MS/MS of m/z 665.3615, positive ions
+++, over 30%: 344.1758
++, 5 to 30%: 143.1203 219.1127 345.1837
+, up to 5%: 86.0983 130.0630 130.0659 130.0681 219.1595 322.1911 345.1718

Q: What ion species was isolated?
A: [2M+Na]+
Q: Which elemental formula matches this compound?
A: C17H24FN3O2
Q: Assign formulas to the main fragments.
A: 219.1127 C12H15N2O2+; 130.0630 C7H9NNa+; 86.0983 C5H12N+
Q: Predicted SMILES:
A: Cc1cc(F)ccc1CCNC(=O)NCC(=O)N1CCCCC1
Q: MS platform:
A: Bruker timsTOF Pro 2
Q: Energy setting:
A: 40 eV
Q: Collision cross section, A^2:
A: 251.4
